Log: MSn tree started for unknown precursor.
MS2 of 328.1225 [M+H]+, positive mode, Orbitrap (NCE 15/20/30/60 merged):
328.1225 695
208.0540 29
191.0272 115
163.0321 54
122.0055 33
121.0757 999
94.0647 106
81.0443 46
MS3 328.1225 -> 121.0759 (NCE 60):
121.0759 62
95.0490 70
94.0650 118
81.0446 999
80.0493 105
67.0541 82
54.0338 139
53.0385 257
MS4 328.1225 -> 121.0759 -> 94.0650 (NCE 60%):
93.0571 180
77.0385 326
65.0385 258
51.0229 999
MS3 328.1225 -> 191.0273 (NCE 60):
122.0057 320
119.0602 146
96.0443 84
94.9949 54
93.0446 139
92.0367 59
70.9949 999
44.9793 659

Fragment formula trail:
C16H18N5OS+ -(C9H9N3OS)-> C7H9N2+ -(CHN)-> C6H8N+
C16H18N5OS+ -(C7H11N3)-> C9H7N2OS+
Empirical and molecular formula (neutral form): C16H17N5OS. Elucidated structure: Cc1nc(-n2cccc2)sc1C(=O)NC1CCn2nccc2C1.
